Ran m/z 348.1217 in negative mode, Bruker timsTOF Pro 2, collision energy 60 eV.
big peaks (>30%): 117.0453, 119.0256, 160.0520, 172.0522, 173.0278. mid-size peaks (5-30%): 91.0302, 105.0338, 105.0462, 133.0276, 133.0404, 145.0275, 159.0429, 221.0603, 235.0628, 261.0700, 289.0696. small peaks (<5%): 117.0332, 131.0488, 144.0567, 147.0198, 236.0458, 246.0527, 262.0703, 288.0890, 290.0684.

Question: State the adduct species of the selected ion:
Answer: [M-H]-
Question: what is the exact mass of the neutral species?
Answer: 349.1287
Question: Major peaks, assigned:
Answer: 172.0522 C9H6N3O-; 160.0520 C8H6N3O-; 144.0567 C8H6N3-; 117.0453 C7H5N2-; 105.0338 C7H5O-
Question: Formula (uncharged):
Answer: C17H15N7O2
Question: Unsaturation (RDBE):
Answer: 14
Question: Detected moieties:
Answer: amide; methoxy; benzene ring; pyridine; imidazole
Question: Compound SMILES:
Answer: COc1ccc(NC(=O)c2ccc3nccn3c2)cc1-n1nnnc1C
